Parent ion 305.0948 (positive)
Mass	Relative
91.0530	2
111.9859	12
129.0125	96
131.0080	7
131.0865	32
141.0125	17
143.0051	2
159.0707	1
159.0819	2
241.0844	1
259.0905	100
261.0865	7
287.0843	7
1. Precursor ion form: [M+H]+
2. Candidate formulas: C9H19Cl2FN4O2 (+2.0 ppm), C15H16N2O3S (-2.1 ppm), C12H23ClF2S2 (-7.4 ppm); 57 CHNOPSFCl formulas within 10 ppm
3. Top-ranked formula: C15H16N2O3S
4. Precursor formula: C15H17N2O3S+
5. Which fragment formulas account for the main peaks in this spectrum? 259.0905 C14H15N2OS+; 141.0125 C5H5N2OS+; 131.0865 C10H11+; 129.0125 C4H5N2OS+; 111.9859 C4H2NOS+
6. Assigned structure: CCC(CNC(=O)c1cscn1)(C(=O)O)c1ccccc1
7. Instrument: Bruker timsTOF Pro 2
8. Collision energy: 20 eV
9. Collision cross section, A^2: 163.5
